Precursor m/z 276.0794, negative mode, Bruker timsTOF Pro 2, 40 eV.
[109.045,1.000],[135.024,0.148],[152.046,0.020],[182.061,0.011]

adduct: [M-H]-
neutral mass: 277.0863
candidate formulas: C14H16NO3P (-0.4 ppm), C13H12FN3O3 (+1.5 ppm), C13H15ClF3N (+7.8 ppm); 33 CHNOPSFCl formulas within 10 ppm
formula: C13H12FN3O3
precursor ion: C13H11FN3O3-
fragments: 109.045 C7H6F-
smiles: c1(NC(=O)Cc2cccc(F)c2)ccn(CC(=O)O)n1
